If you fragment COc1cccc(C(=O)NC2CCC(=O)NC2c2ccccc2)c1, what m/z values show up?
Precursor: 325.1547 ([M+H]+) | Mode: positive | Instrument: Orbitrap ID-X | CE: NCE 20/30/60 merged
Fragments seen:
92.025 9 C6H4O+
95.049 24 C6H7O+
125.059 46
135.044 100 C8H7O2+
173.107 51 C11H13N2+
174.091 31 C11H12NO+
175.075 8 C11H11O2+
325.154 11 C19H21N2O3+
